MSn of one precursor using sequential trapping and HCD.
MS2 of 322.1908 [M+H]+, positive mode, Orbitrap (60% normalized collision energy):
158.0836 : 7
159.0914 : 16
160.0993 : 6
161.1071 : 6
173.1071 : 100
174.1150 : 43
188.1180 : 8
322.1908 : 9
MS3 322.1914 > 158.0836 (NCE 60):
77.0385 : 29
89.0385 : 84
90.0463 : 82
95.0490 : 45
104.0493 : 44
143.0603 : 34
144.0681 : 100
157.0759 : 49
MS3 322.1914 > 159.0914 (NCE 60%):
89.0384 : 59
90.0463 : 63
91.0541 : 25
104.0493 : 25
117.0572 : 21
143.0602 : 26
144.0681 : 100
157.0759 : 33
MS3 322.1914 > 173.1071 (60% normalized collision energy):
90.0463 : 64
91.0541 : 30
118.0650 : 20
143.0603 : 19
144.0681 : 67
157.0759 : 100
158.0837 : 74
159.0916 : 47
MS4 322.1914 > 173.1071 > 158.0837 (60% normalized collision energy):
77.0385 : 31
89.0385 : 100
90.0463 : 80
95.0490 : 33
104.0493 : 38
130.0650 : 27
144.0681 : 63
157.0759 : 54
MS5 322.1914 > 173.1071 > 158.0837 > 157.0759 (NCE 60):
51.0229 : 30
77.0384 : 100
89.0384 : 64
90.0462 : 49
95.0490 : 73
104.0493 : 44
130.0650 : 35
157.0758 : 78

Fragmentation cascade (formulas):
C20H24N3O+ -(C10H14NO)-> C10H10N2+
C20H24N3O+ -(C10H13NO)-> C10H11N2+
C20H24N3O+ -(C9H11NO)-> C11H13N2+ -(CH3)-> C10H10N2+ -(H)-> C10H9N2+
1. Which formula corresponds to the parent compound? C20H23N3O
2. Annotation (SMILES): CCc1nc2cc(CNC(=O)Cc3ccccc3C)ccc2n1C
3. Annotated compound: N-[(2-ETHYL-1-METHYL-1H-1,3-BENZODIAZOL-5-YL)METHYL]-2-(2-METHYLPHENYL)ACETAMIDE
